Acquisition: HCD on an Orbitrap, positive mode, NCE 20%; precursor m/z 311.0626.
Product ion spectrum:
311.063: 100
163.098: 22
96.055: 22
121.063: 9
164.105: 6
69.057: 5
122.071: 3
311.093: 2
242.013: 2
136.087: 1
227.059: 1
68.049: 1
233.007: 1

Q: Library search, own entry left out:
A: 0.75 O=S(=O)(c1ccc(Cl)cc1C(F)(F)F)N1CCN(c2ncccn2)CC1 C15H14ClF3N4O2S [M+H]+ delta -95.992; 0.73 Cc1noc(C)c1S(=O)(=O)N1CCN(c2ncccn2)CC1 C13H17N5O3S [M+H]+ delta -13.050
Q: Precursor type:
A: [M+H]+
Q: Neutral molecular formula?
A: C12H14N4O2S2
Q: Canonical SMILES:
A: O=S(=O)(c1cccs1)N1CCN(c2ncccn2)CC1
